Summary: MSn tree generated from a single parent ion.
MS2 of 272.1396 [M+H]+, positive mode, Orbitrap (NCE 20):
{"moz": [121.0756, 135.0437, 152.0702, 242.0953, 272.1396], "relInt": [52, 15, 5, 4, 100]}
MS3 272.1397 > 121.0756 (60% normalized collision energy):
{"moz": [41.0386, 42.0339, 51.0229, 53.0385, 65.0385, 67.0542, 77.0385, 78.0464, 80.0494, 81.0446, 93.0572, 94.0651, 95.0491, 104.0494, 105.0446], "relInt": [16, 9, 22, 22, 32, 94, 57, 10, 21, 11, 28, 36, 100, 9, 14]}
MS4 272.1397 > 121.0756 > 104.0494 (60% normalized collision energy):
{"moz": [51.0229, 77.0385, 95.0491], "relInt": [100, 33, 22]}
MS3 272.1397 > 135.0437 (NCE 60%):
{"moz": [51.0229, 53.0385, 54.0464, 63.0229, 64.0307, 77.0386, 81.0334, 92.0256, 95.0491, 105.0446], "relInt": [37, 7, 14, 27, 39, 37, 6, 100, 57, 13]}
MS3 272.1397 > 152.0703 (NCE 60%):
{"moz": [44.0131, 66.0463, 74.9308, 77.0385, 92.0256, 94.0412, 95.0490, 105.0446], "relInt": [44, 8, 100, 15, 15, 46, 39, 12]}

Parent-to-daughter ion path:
C15H18N3O2+ -(C8H9NO2)-> C7H9N2+ -(H3N)-> C7H6N+
C15H18N3O2+ -(C7H11N3)-> C8H7O2+
C15H18N3O2+ -(C7H8N2)-> C8H10NO2+
Give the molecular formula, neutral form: C15H17N3O2
Write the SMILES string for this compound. COc1cccc(C(=O)NC2CCc3nc[nH]c3C2)c1
